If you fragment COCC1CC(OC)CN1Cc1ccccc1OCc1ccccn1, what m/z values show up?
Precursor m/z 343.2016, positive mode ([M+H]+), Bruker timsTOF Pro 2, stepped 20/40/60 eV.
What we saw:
   ProductMz    abundance
-------------------------
     65.0389         0.03
     92.0495         0.42
    130.0656         0.03
    154.0657         0.06
    155.0723         0.04
    156.0808         0.05
    167.0733         0.03
    168.0811         0.06
    170.0969         0.18
    180.0812         0.04
    181.0879         0.03
    183.0684         0.10
    196.0759         0.06
    198.0920         1.00
    343.2020         0.59
Collision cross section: 172.7
